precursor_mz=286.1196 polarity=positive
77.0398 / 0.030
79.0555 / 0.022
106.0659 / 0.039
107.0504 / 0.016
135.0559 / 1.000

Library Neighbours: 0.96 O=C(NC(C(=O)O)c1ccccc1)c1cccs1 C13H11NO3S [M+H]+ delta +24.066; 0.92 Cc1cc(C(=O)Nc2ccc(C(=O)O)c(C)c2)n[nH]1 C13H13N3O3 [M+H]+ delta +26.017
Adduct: [M+H]+
Formula: C15H15N3O3
Fragments: 135.0559 C7H7N2O+, 106.0659 C7H8N+
Diagnostic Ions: 77.0398 = phenyl
Smiles: O=C(NC(C(=O)O)c1ccccc1)c1n[nH]c2c1CCC2
Name: (2R)-2-({1H,4H,5H,6H-cyclopenta[c]pyrazol-3-yl}formamido)-2-phenylacetic acid
Instrument: Bruker timsTOF Pro 2
Collision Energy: 40 eV
Ccs: 166.2
